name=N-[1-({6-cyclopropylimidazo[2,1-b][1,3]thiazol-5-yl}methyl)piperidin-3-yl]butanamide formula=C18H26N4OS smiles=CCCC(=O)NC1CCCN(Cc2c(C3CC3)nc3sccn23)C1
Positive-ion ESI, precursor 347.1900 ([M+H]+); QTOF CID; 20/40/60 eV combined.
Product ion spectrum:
92.0498	23	C6H6N+
96.0813	76	C6H10N+
104.0499	23
111.0019	26
136.0223	26
144.0686	23
150.0370	69
165.0485	53	C8H9N2S+
177.0487	999	C9H9N2S+
179.0461	63
183.1496	50	C10H19N2O+
CCS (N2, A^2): 182.7
